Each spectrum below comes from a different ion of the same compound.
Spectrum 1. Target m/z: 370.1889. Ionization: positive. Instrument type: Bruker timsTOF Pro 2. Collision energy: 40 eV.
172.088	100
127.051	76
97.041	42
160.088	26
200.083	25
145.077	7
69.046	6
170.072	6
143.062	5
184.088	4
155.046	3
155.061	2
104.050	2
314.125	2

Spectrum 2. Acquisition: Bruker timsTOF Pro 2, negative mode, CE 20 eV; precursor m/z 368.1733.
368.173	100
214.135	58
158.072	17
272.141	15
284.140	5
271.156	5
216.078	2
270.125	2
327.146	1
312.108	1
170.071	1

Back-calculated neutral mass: 369.1816 from 370.1889 as [M+H]+; 369.1806 from 368.1733 as [M-H]-.
- Best-fit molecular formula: C19H23N5O3
- Annotate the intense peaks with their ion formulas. from the [M+H]+ precursor, 200.083 C11H10N3O+, 172.088 C10H10N3+, 160.088 C9H10N3+, 127.051 C5H7N2O2+, 97.041 C4H5N2O+
- Top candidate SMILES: Cc1noc(COCC(=O)Nc2cc(-c3ccccc3)nn2C(C)(C)C)n1
